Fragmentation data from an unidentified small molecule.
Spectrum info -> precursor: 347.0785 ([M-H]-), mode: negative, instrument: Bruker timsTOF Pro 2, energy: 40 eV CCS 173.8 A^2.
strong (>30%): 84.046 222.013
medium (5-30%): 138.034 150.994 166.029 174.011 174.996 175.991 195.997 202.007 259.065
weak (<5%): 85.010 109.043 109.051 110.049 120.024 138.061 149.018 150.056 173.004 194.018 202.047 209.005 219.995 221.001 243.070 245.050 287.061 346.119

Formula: C15H16ClF3N2O2
Rdbe: 7
Groups: amide, lactam, benzene ring, trifluoromethyl, aryl chloride
Smiles: O=C(CCN1CCCC1=O)NC(c1ccc(Cl)cc1)C(F)(F)F
